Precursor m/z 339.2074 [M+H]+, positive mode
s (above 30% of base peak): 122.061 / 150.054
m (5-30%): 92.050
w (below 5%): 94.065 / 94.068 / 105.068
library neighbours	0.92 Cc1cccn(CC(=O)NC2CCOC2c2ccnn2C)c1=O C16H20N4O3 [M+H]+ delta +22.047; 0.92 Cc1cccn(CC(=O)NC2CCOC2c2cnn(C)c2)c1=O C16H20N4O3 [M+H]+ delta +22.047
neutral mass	338.1994
candidate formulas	C21H26N2O2 (+2.1 ppm), C11H24F2N8O2 (+3.2 ppm), C14H31FN4S2 (+8.0 ppm); 31 CHNOPSFCl formulas within 10 ppm
formula	C21H26N2O2
smiles	Cc1cccc(C2(CNC(=O)Cn3cccc(C)c3=O)CCCC2)c1
instrument	Bruker timsTOF Pro 2
collision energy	40 eV
ccs	190.8
